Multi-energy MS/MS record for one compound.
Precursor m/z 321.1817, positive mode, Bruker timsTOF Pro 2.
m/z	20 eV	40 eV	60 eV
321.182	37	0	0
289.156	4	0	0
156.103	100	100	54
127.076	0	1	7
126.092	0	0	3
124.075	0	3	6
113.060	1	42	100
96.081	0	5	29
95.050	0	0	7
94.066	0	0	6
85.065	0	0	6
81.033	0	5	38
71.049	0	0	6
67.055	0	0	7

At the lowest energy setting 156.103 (C8H14NO2+) is the base peak; at the highest, 113.060 (C6H9O2+) is.
Question: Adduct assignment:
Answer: [M+H]+
Question: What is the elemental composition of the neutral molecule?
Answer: C17H24N2O4
Question: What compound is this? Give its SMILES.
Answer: COC(=O)C1CCN(CC(=O)Nc2cc(C)ccc2OC)CC1
